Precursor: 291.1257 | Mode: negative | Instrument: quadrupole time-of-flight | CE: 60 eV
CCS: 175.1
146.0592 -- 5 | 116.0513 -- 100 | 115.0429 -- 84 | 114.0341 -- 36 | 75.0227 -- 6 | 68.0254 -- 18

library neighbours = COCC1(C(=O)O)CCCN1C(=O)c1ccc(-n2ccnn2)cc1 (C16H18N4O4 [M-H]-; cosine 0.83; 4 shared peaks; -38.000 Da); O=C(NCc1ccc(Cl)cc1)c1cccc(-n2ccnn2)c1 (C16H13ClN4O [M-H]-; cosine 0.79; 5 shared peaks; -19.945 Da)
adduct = [M-H]-
neutral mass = 292.1324
formula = C17H16N4O
precursor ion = C17H15N4O-
smiles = Cc1ccc(C)c(NC(=O)c2cccc(-n3ccnn3)c2)c1
name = N-(2,5-dimethylphenyl)-3-(1H-1,2,3-triazol-1-yl)benzamide
